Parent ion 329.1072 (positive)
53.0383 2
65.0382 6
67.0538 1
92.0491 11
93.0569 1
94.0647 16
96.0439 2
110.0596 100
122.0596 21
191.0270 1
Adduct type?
[M+H]+
Elemental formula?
C16H16N4O2S
Determine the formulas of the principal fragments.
122.0596 C7H8NO+; 110.0596 C6H8NO+; 94.0647 C6H8N+; 92.0491 C6H6N+
Assigned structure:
COc1ncccc1CN(C)C(=O)c1cc(-c2cccs2)[nH]n1
Common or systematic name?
N-[(2-METHOXYPYRIDIN-3-YL)METHYL]-N-METHYL-3-(THIOPHEN-2-YL)-1H-PYRAZOLE-5-CARBOXAMIDE
MS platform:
Orbitrap ID-X
Energy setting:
60% (normalized)
